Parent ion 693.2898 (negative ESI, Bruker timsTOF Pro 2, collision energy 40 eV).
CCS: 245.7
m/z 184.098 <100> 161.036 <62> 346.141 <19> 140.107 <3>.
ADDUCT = [2M-H]-
FORMULA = C17H21N3O5
RDBE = 9
SMILES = CCCCC(NC(=O)CCn1c(=O)[nH]c(=O)c2ccccc21)C(=O)O
